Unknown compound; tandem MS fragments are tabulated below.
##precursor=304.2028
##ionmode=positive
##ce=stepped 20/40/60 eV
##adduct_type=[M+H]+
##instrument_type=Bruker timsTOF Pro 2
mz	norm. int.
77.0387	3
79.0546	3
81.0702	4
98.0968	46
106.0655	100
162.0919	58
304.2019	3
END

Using [M+H]+, the arithmetic 304.2028 - 1.0073 gives 303.1955 Da for M.
Of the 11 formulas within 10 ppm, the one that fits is C17H25N3O2 (+2.8 ppm, RDBE 7).
Assigned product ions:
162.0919 C10H12NO+, loss of C7H14N2O
106.0655 C7H8N+, loss of C10H18N2O2
98.0968 C6H12N+, loss of C11H14N2O2
81.0702 C6H9+, loss of C11H17N3O2
79.0546 C6H7+, loss of C11H19N3O2
77.0387 C6H5+, loss of C11H21N3O2; phenyl
Answer: C17H25N3O2, CCNC(=O)c1ccc(CNC(=O)C2(N)CCCCC2)cc1
Exact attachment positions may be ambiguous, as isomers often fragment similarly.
